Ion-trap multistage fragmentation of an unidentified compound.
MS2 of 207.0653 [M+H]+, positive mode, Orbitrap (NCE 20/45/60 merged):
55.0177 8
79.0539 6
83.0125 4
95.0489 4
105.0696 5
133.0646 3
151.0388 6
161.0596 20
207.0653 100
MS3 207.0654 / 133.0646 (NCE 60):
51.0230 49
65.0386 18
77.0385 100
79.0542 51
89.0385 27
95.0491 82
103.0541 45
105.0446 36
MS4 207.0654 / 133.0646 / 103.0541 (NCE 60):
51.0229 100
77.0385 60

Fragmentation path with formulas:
C11H11O4+, minus C2H2O3 gives C9H9O+, minus CH2O gives C8H7+
{"formula": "C11H10O4", "class": "Phenylpropanoids and polyketides > Isocoumarins and derivatives", "smiles": "Cc1cc(O)cc2c(=O)oc(CO)cc12", "name": "7-Hydroxy-3-(hydroxymethyl)-5-methylisochromen-1-one"}
